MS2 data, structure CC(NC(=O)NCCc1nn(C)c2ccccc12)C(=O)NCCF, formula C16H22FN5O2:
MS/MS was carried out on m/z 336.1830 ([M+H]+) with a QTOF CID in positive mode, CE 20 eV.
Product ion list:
135.093 29 C5H12FN2O+
159.092 7 C10H11N2+
176.119 7 C10H14N3+
202.098 100 C11H12N3O+
245.140 5
273.135 11 C14H17N4O2+
